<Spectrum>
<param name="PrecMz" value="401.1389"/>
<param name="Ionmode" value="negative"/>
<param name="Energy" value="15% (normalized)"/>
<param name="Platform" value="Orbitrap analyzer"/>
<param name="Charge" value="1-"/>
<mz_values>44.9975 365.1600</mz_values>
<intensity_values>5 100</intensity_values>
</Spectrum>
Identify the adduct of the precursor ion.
[M+Cl]-
Suggest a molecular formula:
C20H22N4O3
Which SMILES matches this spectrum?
COc1ccc(Cc2n[nH]c(Nc3cc(C)cc(C)c3)nc2=O)cc1OC
